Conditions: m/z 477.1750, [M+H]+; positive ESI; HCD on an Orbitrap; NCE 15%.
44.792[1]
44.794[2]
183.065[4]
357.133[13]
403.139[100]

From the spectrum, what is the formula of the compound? C24H28O10. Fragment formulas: 403.139 C21H23O8+, 357.133 C20H21O6+, 183.065 C9H11O4+. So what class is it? Terpene lactones. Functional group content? ester; lactone; alcohol; methoxy; furan. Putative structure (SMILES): COC(=O)C1(O)C(OC(C)=O)CCC2C3(CC(c4ccoc4)OC3=O)C(C)=CCC21C(=O)OC.
